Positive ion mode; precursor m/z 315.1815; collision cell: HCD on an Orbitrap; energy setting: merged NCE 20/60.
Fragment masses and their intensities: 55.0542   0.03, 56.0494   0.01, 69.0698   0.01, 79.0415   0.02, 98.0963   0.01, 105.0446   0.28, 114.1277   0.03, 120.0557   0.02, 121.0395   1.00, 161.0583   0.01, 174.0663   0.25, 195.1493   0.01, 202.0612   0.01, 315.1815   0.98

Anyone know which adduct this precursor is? [M+H]+. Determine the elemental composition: C17H22N4O2. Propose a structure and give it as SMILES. CC1(C)CCN(C(=O)CCc2nc(-c3ccncc3)no2)CC1.
